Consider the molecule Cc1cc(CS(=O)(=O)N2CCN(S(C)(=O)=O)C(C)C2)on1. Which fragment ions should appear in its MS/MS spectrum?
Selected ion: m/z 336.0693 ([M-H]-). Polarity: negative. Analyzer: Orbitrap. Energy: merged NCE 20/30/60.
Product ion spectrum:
TALL, > 30 %: 63.9622 [O2S-] / 78.9856 [CH3O2S-] / 177.0698 [C6H13N2O2S-] / 201.0333 [C7H9N2O3S-] / 215.0491 [C8H11N2O3S-] / 336.0693 [C11H18N3O5S2-]
MEDIUM, 5–30 %: 93.9966 [CH4NO2S-] / 96.0452 [C5H6NO-]
